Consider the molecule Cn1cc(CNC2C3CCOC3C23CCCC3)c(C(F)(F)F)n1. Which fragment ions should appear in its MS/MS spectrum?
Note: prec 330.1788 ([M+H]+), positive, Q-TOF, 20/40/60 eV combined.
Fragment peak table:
(79.054 48) C6H7+|(81.070 47) C6H9+|(83.049 90) C5H7O+|(91.055 47) C7H7+|(93.070 22) C7H9+|(95.086 23) C7H11+|(105.070 45) C8H9+|(107.086 39) C8H11+|(133.102 34) C10H13+|(151.112 241) C10H15O+|(163.048 1000) C6H6F3N2+|(330.180 248) C16H23F3N3O+
